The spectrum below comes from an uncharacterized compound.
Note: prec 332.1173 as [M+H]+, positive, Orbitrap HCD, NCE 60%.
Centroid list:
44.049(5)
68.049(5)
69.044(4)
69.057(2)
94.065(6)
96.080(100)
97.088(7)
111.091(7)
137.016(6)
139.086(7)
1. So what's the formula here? C15H17N5O2S
2. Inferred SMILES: s1cccc1-c1noc(CN2CCCCC2c2nc(C)no2)n1
3. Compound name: 2-(3-METHYL-1,2,4-OXADIAZOL-5-YL)-1-{[3-(THIOPHEN-2-YL)-1,2,4-OXADIAZOL-5-YL]METHYL}PIPERIDINE
